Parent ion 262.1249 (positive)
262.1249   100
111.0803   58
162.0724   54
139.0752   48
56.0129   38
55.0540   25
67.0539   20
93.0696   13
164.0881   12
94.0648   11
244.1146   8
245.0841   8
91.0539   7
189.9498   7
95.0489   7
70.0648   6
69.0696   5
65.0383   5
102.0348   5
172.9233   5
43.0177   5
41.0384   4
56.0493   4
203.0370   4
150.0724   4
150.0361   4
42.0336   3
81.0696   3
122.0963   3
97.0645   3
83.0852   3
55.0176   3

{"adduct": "[M+H]+", "neutral_mass": "261.1176", "candidate_formulas": "C12H17F2NO3 (-0.1 ppm), C10H19F4NS (+0.7 ppm), C8H16FN7S (+1.6 ppm), C6H18F2N5O2P (+3.9 ppm), C9H18F3NO4 (-4.5 ppm); 8 CHNOPSFCl formulas within 5 ppm", "formula": "C12H17F2NO3", "smiles": "CC1(C)OCC2CC21C(=O)N1CC(OC(F)F)C1", "instrument": "Orbitrap ID-X", "collision_energy": "merged NCE 20/30/60"}
